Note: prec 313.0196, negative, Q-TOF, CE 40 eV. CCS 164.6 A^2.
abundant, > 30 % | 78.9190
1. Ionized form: [M-H]-
2. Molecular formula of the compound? C12H15BrN2O3
3. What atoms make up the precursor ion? C12H14BrN2O3-
4. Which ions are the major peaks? 78.9190 Br-
5. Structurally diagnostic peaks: 78.9190 = bromide
6. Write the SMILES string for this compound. CC(C)CC(NC(=O)c1ccncc1Br)C(=O)O
